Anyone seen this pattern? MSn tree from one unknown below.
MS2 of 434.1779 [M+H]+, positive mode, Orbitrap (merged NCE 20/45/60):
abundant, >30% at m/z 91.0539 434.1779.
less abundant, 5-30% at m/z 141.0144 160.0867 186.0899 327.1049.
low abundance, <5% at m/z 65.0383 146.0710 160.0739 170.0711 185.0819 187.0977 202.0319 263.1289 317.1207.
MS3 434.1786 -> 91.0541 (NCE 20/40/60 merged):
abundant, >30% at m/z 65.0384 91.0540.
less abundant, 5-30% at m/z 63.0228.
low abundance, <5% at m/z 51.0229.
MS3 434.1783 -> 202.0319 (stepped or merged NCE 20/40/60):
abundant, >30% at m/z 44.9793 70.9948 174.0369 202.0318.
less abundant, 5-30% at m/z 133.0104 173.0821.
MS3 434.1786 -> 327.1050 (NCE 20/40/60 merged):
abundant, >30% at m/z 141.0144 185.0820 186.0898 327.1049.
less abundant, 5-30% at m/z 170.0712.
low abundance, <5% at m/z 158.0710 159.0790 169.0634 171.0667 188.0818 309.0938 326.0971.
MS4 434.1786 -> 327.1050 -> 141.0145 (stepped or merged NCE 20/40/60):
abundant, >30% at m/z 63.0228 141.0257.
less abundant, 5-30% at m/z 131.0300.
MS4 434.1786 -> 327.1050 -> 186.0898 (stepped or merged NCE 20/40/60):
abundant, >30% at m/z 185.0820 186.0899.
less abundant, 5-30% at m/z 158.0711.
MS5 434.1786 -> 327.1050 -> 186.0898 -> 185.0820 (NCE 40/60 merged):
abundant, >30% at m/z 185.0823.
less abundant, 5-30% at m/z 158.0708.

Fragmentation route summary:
C24H22F2N5O+ -(C17H15F2N5O)-> C7H7+
C24H22F2N5O+ -(C7H9N)-> C17H13F2N4O+ -(C10H10N4)-> C7H3F2O+
C24H22F2N5O+ -(C7H9N)-> C17H13F2N4O+ -(C7H3F2O)-> C10H10N4+ -(H)-> C10H9N4+
Empirical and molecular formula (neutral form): C24H21F2N5O. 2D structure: O=C(c1cc(F)ccc1F)N1CCC2(C1)Nc1cccnc1N=C2NCc1ccccc1.
